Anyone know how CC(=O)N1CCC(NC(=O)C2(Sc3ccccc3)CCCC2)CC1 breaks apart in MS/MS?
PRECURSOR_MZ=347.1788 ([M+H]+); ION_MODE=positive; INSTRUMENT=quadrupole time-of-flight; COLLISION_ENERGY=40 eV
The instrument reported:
Big peaks (> 30 %): 177.074 [C11H13S+]. Mid-size peaks (5–30 %): 123.027 [C7H7S+],135.027 [C8H7S+],126.092 [C7H12NO+],84.082 [C5H10N+],111.027 [C6H7S+],95.050 [C6H7O+],143.119 [C7H15N2O+]. Small peaks (≤ 5 %): 67.056 [C5H7+],127.087 [C6H11N2O+],143.086,99.027 [C5H7S+],109.012 [C6H5S+].
Ion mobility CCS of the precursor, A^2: 179.4
